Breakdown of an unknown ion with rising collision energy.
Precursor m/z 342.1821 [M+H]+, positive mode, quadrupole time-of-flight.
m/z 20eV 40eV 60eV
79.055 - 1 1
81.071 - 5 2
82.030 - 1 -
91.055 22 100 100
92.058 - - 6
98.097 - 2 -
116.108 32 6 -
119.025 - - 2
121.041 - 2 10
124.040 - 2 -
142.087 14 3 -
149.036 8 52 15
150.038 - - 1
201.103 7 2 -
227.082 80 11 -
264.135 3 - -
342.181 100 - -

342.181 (C19H24N3O3+) rules the low-energy spectrum, and 91.055 (C7H7+) rules the high-energy one.
- Assign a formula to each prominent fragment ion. 227.082 C13H11N2O2+, 149.036 C7H5N2O2+, 142.087 C7H12NO2+, 116.108 C6H14NO+, 91.055 C7H7+
- Anyone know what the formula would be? C19H23N3O3
- SMILES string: CC1CN(C(=O)Nc2ccnc(OCc3ccccc3)c2)CC1CO
